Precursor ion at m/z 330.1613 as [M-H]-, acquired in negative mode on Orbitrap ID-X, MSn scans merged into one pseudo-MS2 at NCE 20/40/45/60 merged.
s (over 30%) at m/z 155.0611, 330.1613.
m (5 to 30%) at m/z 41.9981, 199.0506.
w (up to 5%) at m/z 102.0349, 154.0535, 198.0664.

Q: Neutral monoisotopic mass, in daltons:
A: 331.1685
Q: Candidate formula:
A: C21H21N3O
Q: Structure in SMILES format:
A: c1(C(C)NC(=O)c2ccc(-c3cccnc3)nc2)ccc(C)cc1C
